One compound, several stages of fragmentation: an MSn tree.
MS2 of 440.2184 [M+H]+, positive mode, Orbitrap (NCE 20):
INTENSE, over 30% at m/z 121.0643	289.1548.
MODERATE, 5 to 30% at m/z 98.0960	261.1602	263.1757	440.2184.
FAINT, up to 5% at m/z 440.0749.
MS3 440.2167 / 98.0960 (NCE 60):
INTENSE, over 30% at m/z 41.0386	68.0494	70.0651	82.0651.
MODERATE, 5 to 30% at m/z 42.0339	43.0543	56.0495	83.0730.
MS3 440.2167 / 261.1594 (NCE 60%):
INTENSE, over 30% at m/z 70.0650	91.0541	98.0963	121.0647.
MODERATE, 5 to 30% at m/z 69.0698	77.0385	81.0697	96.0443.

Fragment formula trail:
C24H30N3O5+, minus C18H18N2O5 gives C6H12N+
C24H30N3O5+, minus C9H9NO3 gives C15H21N2O2+
Candidate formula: C24H29N3O5. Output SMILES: COc1cccc(CNC(=O)C2(C)CCCN(C(=O)Nc3ccc4c(c3)OCCO4)C2)c1. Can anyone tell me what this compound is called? N1-(2,3-DIHYDRO-1,4-BENZODIOXIN-6-YL)-N3-[(3-METHOXYPHENYL)METHYL]-3-METHYLPIPERIDINE-1,3-DICARBOXAMIDE.
